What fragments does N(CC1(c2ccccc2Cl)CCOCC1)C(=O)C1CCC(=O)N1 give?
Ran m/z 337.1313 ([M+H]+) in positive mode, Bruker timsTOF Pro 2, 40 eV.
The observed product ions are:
84.0446 = 100 <C4H6NO+>,
125.0152 = 64 <C7H6Cl+>,
165.0476 = 18 <C10H10Cl+>,
163.0327 = 18 <C10H8Cl+>,
156.0952 = 12 <C12H12+>,
139.0315 = 11 <C8H8Cl+>,
191.0651 = 9,
128.0615 = 8 <C10H8+>,
141.0694 = 6 <C11H9+>,
149.0161 = 5 <C9H6Cl+>,
129.0682 = 5
Collision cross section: 172.9
